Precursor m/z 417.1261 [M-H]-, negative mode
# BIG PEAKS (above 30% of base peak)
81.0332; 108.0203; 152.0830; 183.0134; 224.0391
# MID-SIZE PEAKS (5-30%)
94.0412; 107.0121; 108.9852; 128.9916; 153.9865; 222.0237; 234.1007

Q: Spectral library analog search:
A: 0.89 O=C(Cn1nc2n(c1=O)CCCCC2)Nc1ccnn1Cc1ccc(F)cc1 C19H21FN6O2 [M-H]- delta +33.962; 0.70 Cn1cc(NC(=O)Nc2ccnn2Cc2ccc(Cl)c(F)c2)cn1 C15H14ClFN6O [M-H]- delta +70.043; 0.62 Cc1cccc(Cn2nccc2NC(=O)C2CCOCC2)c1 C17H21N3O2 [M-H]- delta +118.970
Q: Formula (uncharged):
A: C19H20ClFN6O2
Q: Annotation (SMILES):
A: O=C(Cn1nc2n(c1=O)CCCCC2)Nc1ccnn1Cc1ccc(Cl)c(F)c1
Q: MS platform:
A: Bruker timsTOF Pro 2
Q: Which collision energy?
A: 60 eV
Q: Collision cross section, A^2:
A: 193.2
